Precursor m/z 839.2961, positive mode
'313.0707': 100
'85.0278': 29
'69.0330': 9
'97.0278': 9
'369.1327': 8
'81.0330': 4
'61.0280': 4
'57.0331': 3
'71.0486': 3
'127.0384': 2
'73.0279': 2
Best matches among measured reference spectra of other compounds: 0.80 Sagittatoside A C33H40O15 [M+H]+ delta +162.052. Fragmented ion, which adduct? [M+H]+. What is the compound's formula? C39H50O20. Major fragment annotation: 369.1327 C21H21O6+; 97.0278 C5H5O2+; 85.0278 C4H5O2+; 81.0330 C5H5O+; 69.0330 C4H5O+; 61.0280 C2H5O2+; 57.0331 C3H5O+. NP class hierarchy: Shikimates and Phenylpropanoids / Flavonoids / Flavonols. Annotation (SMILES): COc1ccc(-c2oc3c(CC=C(C)C)c(OC4OC(CO)C(O)C(O)C4O)cc(O)c3c(=O)c2OC2OC(C)C(O)C(OC3OC(CO)C(O)C(O)C3O)C2O)cc1. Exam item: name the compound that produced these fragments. Epimedin A1. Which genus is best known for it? Vancouveria. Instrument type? Orbitrap ID-X. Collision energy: 60% (normalized).
